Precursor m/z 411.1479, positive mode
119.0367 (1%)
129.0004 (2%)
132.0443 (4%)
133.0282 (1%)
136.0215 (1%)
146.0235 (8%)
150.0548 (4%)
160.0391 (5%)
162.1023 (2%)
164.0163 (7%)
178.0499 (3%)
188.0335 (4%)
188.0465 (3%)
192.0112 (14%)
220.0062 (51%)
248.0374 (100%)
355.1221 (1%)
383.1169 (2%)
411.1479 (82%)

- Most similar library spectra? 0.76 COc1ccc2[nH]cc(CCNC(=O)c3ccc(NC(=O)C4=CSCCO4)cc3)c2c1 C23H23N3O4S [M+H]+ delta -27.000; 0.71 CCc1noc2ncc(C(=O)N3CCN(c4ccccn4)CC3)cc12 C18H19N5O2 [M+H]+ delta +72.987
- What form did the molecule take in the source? [M+H]+
- Possible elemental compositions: C22H15FN8 (+0.6 ppm), C21H22N4O3S (-1.6 ppm), C15H24ClF5N2O3 (+2.6 ppm), C16H31ClF3O2PS (-4.1 ppm), C18H24Cl2N6O (+4.3 ppm); 91 CHNOPSFCl formulas within 5 ppm
- Give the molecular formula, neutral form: C21H22N4O3S
- Determine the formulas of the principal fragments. 248.0374 C12H10NO3S+; 220.0062 C10H6NO3S+; 192.0112 C9H6NO2S+; 164.0163 C8H6NOS+; 146.0235 C8H4NO2+
- Write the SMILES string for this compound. O=C(Nc1cccc(C(=O)N2CCN(c3ccccn3)CC2)c1)C1=CSCCO1
- Identity: N-{3-[4-(PYRIDIN-2-YL)PIPERAZINE-1-CARBONYL]PHENYL}-5,6-DIHYDRO-1,4-OXATHIINE-2-CARBOXAMIDE
- MS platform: Orbitrap ID-X
- Which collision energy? stepped or merged NCE 20/45/60
